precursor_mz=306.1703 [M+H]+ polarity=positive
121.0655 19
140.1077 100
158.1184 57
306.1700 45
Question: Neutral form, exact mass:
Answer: 305.1627
Question: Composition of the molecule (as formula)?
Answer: C17H23NO4
Question: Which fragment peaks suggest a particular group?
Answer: 121.0655 = methoxybenzyl
Question: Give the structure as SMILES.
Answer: COc1ccc(CC(=O)N2CCCCC2CCC(=O)O)cc1
Question: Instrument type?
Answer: Bruker timsTOF Pro 2
Question: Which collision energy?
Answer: 20 eV
Question: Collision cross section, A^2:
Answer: 172.2
